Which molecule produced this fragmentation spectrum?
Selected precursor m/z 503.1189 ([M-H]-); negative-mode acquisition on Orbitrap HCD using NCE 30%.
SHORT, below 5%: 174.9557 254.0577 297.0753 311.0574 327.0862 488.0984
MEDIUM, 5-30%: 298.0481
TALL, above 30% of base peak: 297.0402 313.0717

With [M-H]- as the ion type, we get M = 503.1189 + 1.0073 = 504.1262.
Exam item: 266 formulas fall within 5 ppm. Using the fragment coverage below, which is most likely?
C24H23F2N2O6P 0.0 ppm, 98%
C22H20N10OS2 -0.2 ppm, 98%
C22H25F4N2O3PS +0.4 ppm, 98%
C24H23F3N4OS2 -0.7 ppm, 98%
C24H24O12 -1.2 ppm, 96%
Rather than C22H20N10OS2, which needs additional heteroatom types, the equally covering C24H24O12 is selected (-1.2 ppm, RDBE 13).
Identify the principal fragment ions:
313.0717 C17H13O6-, loss of C7H10O6
298.0481 C16H10O6-, loss of C8H13O6
297.0402 C16H9O6-, loss of C8H14O6
Explained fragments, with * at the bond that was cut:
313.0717 *Oc1cc2oc(-c3ccc(OC)cc3)cc(=O)c2c(O)c1OC
Classification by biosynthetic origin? Shikimates and Phenylpropanoids / Flavonoids / Flavones
Taxa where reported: Comanthosphace japonica
Verdict: Comanthosid A, formula C24H24O12, SMILES COC(=O)C1OC(Oc2cc3oc(-c4ccc(OC)cc4)cc(=O)c3c(O)c2OC)C(O)C(O)C1O.
